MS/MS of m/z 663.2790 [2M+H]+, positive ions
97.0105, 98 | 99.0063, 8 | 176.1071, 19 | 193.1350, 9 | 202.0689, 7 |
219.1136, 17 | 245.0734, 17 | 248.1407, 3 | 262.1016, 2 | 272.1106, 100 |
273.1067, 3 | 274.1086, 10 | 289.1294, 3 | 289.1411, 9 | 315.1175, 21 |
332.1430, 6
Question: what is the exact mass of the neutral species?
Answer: 331.1354
Question: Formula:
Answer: C17H21N3O2S
Question: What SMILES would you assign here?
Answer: O=C(NCc1cccc(NC(=O)CCC)c1)NCc1cccs1
Question: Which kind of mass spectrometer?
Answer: Bruker timsTOF Pro 2
Question: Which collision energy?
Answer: 40 eV
Question: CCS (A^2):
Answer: 247.9
